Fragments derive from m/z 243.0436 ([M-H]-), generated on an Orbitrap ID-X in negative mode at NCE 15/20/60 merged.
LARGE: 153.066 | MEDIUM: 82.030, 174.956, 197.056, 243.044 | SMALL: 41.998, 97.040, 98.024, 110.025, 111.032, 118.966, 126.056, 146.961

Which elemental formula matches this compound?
C9H12N2O4S
Please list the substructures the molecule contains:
carboxylic acid; amide; lactam; thioether
What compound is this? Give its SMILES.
O=C1CCC(C(=O)N2CSCC2C(=O)O)N1
Library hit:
Pidotimod
